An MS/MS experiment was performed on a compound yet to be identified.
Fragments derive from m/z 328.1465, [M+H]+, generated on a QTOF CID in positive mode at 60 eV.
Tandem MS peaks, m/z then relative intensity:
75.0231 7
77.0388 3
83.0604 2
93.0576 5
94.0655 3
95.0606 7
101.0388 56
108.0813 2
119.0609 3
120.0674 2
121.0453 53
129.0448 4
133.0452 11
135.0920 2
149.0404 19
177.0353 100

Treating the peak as [M+H]+ leaves a neutral of 328.1465 - 1.0073 = 327.1392 Da.
formula_candidates=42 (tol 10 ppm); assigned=C18H18FN3O2; error=+2.8 ppm; rdbe=11
MS2 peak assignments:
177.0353 C10H6FO2+, loss of C8H13N3
149.0404 C9H6FO+, loss of C9H13N3O
133.0452 C9H6F+, loss of C9H13N3O2
121.0453 C8H6F+, loss of C10H13N3O2
119.0609 C7H7N2+, loss of C11H12FNO2
101.0388 C8H5+, loss of C10H14FN3O2
95.0606 C5H7N2+, loss of C13H12FNO2
94.0655 C6H8N+, loss of C12H11FN2O2
93.0576 C6H7N+, loss of C12H12FN2O2
With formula C18H18FN3O2, the structure that explains the spectrum is Cc1c(C(=O)N2CCCC2c2cnn(C)c2)oc2c(F)cccc12.
